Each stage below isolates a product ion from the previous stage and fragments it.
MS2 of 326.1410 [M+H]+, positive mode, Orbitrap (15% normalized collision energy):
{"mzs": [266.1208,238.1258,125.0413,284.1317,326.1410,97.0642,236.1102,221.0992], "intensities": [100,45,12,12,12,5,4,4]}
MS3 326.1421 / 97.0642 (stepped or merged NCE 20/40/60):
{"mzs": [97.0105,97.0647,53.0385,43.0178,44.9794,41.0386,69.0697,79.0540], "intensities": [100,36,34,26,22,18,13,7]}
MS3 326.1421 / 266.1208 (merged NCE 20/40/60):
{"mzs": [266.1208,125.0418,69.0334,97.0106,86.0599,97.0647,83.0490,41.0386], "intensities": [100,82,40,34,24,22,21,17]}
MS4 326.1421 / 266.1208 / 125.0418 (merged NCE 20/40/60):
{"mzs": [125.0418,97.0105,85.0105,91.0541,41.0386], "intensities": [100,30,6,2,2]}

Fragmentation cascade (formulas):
C16H24NO4S+, minus C10H15NO3S gives C6H9O+
C16H24NO4S+, minus C2H4O2 gives C14H20NO2S+, minus C7H11NO2 gives C7H9S+
{"formula": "C16H23NO4S", "smiles": "O(C(C)=O)C(C)(C)C(=O)NCC1(c2ccsc2)CCOCC1"}
